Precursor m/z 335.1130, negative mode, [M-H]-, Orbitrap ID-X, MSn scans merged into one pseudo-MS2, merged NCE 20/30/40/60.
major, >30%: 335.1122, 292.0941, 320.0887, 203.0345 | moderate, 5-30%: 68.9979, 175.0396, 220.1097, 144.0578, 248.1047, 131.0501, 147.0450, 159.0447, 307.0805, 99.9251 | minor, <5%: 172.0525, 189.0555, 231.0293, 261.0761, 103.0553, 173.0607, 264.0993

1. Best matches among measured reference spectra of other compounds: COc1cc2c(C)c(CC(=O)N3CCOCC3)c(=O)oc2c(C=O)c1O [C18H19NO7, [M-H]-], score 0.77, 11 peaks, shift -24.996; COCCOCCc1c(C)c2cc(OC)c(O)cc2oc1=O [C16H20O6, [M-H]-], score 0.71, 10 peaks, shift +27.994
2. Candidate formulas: C17H20O7 (-1.9 ppm), C13H25ClN4S2 (-1.9 ppm), C13H16F4N4O2 (-2.0 ppm), C16H23F3S2 (+2.8 ppm), C8H22F2N6O2S2 (-3.3 ppm); 33 CHNOPSFCl formulas within 5 ppm
3. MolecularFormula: C17H20O7
4. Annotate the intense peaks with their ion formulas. 320.0887 C16H16O7-, 307.0805 C15H15O7-, 292.0941 C15H16O6-, 248.1047 C14H16O4-, 220.1097 C13H16O3-, 203.0345 C11H7O4-, 175.0396 C10H7O3-, 159.0447 C10H7O2-
5. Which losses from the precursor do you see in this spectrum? CH3 (a methyl radical) to 320.0887; C2H4 (ethylene) to 307.0805
6. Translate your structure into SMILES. COCCOCCc1c(C)c2cc(OC)c(O)c(C=O)c2oc1=O
